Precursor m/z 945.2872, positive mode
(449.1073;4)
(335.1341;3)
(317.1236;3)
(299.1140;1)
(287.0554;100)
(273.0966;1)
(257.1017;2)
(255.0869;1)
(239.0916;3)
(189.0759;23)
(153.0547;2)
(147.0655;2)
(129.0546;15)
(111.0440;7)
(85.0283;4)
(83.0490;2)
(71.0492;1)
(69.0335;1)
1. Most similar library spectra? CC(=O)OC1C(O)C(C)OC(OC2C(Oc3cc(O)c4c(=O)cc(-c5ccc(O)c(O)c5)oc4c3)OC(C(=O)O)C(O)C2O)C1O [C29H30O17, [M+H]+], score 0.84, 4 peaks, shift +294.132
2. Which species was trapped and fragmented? [M+H]+
3. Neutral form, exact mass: 944.2798
4. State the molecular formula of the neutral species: C41H52O25
5. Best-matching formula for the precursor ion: C41H53O25+
6. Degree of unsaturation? 16
7. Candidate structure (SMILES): C1(Oc2c(-c3ccc(O)cc3)oc3cc(OC4OC(CO)C(O)C(O)C4O)cc(O)c3c2=O)OC(COC2OC(C)C(O)C(O)C2O)C(O)C(O)C1OC1OC(C)C(OC(C)=O)C(O)C1O
8. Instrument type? Orbitrap ID-X
9. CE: NCE 20
